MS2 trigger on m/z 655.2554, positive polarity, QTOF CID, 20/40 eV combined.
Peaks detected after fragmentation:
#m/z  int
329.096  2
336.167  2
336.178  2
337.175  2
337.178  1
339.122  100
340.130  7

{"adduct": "[2M+Na]+", "formula": "C16H17FN4O2", "fragments": "339.122 C16H17FN4NaO2+"}
